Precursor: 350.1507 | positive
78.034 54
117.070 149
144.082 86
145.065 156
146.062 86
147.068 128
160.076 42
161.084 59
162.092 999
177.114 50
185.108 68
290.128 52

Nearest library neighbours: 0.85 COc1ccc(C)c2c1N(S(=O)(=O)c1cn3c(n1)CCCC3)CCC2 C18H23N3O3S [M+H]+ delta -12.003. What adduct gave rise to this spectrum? [M+H]+. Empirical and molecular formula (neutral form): C20H19N3O3. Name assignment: 8-methoxy-5-methyl-1-[5-(pyridin-3-yl)-1,2-oxazole-3-carbonyl]-1,2,3,4-tetrahydroquinoline. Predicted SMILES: COc1ccc(C)c2c1N(C(=O)c1cc(-c3cccnc3)on1)CCC2. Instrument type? Bruker timsTOF Pro 2. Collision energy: 60 eV. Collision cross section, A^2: 181.4.
